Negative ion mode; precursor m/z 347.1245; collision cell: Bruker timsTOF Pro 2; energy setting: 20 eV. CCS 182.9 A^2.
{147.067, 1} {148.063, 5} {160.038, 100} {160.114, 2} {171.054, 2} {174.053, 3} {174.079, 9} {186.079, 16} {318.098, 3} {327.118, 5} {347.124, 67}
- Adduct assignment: [M-H]-
- What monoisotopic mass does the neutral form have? 348.1310
- Which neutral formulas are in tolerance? C16H15F3N6 (+2.1 ppm), C8H19F3N8O2S (+4.0 ppm), C11H25ClN2O8 (+5.3 ppm); 84 CHNOPSFCl formulas within 10 ppm
- Molecular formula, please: C16H15F3N6
- Molecular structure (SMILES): c1nn(C)c2ncnc(NC3CN(c4ccc(C(F)(F)F)cc4)C3)c12
- Compound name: N-{1-methyl-1H-pyrazolo[3,4-d]pyrimidin-4-yl}-1-[4-(trifluoromethyl)phenyl]azetidin-3-amine
